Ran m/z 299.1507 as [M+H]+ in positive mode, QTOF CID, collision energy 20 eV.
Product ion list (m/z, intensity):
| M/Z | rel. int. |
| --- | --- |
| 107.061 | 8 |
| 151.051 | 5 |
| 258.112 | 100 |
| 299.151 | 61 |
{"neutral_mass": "298.1430", "precursor_ion": "C16H19N4O2+", "fragments": "258.112 C13H14N4O2+, 151.051 C7H7N2O2+, 107.061 C6H7N2+", "formula": "C16H18N4O2", "rdbe": "10", "groups": "amide; pyridine; pyrazole", "smiles": "C1CCn2ncc(C(=O)NC(CC=C)c3ccncc3)c2O1"}
